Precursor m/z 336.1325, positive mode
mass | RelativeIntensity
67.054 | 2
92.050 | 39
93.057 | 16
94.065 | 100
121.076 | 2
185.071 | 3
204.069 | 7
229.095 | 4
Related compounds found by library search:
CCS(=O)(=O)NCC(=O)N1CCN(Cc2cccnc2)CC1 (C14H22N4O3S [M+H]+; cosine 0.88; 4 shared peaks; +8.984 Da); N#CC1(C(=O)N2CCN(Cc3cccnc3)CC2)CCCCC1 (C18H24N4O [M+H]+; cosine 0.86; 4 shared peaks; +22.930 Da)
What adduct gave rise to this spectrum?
[M+H]+
Best-fit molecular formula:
C17H16F3N3O
Main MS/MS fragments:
229.095 C11H12F3N2+, 204.069 C11H9FN2O+, 94.065 C6H8N+, 93.057 C6H7N+, 92.050 C6H6N+
Mass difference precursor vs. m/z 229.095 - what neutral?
C6H5NO
Output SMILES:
O=C1NCCN(Cc2cccnc2)C1c1ccccc1C(F)(F)F
Instrument:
Bruker timsTOF Pro 2
CE:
40 eV
CCS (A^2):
170.0
